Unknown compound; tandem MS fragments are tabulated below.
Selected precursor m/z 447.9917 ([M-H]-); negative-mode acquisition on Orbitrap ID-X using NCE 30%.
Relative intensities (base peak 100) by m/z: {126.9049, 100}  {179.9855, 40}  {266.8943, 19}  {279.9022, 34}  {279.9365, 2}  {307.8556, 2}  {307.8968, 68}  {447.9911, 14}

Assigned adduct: [M-H]-. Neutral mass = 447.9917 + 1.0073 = 448.9990 Da.
Allowing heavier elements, C15H17ClIN3O3 fits at -3.0 ppm (RDBE 8).
Major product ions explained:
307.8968 C8H4ClINO2-, loss of C7H12N2O
279.9022 C7H4ClINO-, loss of C8H12N2O2
266.8943 C6H3ClINO-, loss of C9H13N2O2
179.9855 C8H3ClNO2-, loss of C7H13IN2O
126.9049 I-, loss of C15H16ClN3O3; iodide
Identified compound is K-Ras(G12C) inhibitor 12; C15H17ClIN3O3; C1CN(C(=O)C=C)CCN1C(=O)CNc1cc(I)c(Cl)cc1O
